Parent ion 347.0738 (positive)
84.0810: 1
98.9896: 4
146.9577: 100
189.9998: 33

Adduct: [M+H]+
Formula: C13H18N2O5S2
Smiles: c1(S(=O)(=O)N(C)CC(=O)NC2(C(=O)O)CCCC2)cccs1
Name: 1-[2-(N-methylthiophene-2-sulfonamido)acetamido]cyclopentane-1-carboxylic acid
Instrument: Bruker timsTOF Pro 2
Collision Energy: 40 eV
Ccs: 172.5
